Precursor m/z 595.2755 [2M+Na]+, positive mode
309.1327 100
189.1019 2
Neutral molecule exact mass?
286.1430
From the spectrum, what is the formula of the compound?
C15H18N4O2
Give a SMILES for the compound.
n1(CCC)c(=O)n(Cc2noc(CC)n2)c2ccccc21
Which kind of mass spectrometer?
Bruker timsTOF Pro 2
Which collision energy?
stepped 20/40/60 eV
CCS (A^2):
237.3
